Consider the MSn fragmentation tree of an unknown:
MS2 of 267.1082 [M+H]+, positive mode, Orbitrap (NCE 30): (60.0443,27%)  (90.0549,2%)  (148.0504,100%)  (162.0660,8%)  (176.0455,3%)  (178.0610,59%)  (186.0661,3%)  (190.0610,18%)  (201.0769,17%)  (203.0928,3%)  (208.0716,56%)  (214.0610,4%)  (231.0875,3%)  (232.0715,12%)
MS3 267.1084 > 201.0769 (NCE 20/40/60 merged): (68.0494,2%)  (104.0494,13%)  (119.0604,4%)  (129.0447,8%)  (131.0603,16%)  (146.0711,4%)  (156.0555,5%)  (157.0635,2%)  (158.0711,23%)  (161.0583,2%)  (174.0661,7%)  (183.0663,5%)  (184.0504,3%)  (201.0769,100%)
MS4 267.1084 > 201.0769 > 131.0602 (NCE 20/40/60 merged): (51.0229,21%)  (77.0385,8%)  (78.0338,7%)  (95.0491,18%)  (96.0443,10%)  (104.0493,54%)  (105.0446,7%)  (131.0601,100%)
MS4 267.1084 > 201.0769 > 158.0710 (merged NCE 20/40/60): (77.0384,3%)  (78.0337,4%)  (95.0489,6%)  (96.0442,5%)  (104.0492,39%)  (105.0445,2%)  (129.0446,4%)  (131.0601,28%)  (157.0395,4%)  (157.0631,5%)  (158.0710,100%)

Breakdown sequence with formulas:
C11H15N4O4+ -(CH6O3)-> C10H9N4O+ -(CHNO)-> C9H8N3+
{"formula": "C11H14N4O4", "class": "Organoheterocyclic compounds > Pyrrolopyrimidines", "name": "Forodesine", "smiles": "O=c1nc[nH]c2c(C3NC(CO)C(O)C3O)c[nH]c12"}
